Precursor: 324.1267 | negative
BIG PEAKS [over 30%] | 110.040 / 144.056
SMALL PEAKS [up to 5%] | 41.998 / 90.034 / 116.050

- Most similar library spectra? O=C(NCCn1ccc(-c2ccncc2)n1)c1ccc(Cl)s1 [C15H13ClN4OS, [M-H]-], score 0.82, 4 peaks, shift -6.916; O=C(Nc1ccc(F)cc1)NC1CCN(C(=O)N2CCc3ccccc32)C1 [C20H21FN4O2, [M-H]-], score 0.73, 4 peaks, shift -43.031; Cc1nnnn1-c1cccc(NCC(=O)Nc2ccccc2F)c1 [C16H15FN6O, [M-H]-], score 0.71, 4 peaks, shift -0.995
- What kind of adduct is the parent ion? [M-H]-
- Candidate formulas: C17H16FN5O (+0.3 ppm), C17H24FNS2 (+1.7 ppm), C9H20FN7O3S (+2.3 ppm), C20H15N5 (+3.8 ppm); 19 CHNOPSFCl formulas within 5 ppm
- what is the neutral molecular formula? C17H16FN5O
- Exercise: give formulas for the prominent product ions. 110.040 C6H5FN-
- Groups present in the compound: urea, benzene ring, pyridine, pyrazole, aryl fluoride
- Molecular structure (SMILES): O=C(NCCn1ccc(-c2ccccn2)n1)Nc1ccc(F)cc1
- Instrument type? Orbitrap ID-X
- Which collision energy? 60% (normalized)
